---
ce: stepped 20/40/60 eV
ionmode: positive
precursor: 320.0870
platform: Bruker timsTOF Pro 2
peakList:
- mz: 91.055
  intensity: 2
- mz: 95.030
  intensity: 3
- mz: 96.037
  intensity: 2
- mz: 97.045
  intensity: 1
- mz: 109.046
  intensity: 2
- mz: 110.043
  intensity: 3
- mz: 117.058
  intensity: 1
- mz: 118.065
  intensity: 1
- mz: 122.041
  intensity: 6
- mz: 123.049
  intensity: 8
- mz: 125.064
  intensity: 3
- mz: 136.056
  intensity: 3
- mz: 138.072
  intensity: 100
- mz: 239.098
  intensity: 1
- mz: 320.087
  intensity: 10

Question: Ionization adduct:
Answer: [M+H]+
Question: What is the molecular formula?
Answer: C15H14FN3O2S
Question: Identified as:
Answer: 3-{[(4-fluorophenyl)(methyl)amino]methyl}-2H-1lambda6,2,4-benzothiadiazine-1,1-dione
Question: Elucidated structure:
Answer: CN(CC1=Nc2ccccc2S(=O)(=O)N1)c1ccc(F)cc1
